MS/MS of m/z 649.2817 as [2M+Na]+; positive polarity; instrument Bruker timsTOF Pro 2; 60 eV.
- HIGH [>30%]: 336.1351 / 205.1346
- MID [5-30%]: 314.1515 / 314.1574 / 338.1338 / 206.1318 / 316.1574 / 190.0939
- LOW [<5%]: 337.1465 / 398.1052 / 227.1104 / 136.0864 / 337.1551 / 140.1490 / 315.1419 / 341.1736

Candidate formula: C14H23N3O3S
Tentative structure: CCS(=O)(=O)NC1CCCN(Cc2ccn(C)c(=O)c2)C1
Molecule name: N-{1-[(1-methyl-2-oxo-1,2-dihydropyridin-4-yl)methyl]piperidin-3-yl}ethane-1-sulfonamide
